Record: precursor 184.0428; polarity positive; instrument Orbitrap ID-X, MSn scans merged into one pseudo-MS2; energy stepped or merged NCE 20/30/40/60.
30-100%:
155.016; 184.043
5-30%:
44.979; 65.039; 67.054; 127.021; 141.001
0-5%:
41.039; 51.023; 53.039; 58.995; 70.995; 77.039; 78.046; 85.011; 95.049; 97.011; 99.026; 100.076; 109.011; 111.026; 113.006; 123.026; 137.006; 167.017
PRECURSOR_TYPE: [M+H]+
What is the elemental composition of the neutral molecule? C8H9NO2S
What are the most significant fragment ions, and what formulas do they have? 155.016 C7H7O2S+; 141.001 C6H5O2S+; 127.021 C6H7OS+
Unsaturation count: 5
What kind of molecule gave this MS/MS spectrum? Organoheterocyclic compounds / Thienopyridines
Best-matching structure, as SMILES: O=C(O)c1cc2c(s1)CCNC2
Identity: 4,5,6,7-tetrahydrothieno[3,2-c]pyridine-2-carboxylic acid
